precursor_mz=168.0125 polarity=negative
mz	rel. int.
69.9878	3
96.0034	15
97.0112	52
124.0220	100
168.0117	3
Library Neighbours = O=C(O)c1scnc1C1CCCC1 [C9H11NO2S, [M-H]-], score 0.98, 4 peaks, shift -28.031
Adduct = [M-H]-
Neutral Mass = 169.0197
Candidate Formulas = C7H7NO2S (+0.2 ppm), C5HF2N5 (-1.3 ppm)
Formula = C7H7NO2S
Precursor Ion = C7H6NO2S-
Fragments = 124.0220 C6H6NS-, 96.0034 C5H4S-
Neutral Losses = CO2 (carbon dioxide) to 124.0220
Smiles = O=C(O)c1scnc1C1CC1
Instrument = Orbitrap ID-X
Collision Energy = merged NCE 15/20/60
